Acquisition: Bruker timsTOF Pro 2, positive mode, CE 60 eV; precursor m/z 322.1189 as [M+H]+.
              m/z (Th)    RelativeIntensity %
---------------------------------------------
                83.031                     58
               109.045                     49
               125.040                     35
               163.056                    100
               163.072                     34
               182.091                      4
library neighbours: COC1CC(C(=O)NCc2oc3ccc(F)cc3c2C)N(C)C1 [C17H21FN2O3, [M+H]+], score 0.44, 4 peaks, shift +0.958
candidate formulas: C15H16FN3O4 (-2.7 ppm), C15H22ClF2NS (-4.1 ppm), C11H23F3NO2PS (-7.2 ppm), C8H16ClF4N7 (+7.6 ppm), C14H11N9O (+9.2 ppm); 53 CHNOPSFCl formulas within 10 ppm
formula: C15H16FN3O4
diagnostic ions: 109.045 = fluorobenzyl
rdbe: 9
smiles: NC(=O)NC(=O)CCN1C(=O)CC(Cc2ccc(F)cc2)C1=O
name: (3-{3-[(4-fluorophenyl)methyl]-2,5-dioxopyrrolidin-1-yl}propanoyl)urea
